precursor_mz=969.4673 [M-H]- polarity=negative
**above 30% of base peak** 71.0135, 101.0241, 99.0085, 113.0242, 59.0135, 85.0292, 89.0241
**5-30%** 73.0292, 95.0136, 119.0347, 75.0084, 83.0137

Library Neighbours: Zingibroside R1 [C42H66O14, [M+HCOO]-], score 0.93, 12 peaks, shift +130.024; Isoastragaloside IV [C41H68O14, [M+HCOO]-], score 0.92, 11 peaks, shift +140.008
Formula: C48H74O20
Fragments: 113.0242 C5H5O3-; 101.0241 C4H5O3-; 99.0085 C4H3O3-; 71.0135 C3H3O2-; 59.0135 C2H3O2-
Smiles: CC1(C)CC2C3=CCC4C5(C)CCC(OC6OC(C(=O)O)C(O)C(O)C6OC6OC(CO)C(O)C(O)C6O)C(C)(C)C5CCC4(C)C3(C)C=CC2(C(=O)O)CC1OC1OC(CO)C(O)C(O)C1O
Instrument: Orbitrap ID-X
Collision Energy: merged NCE 20/45/60
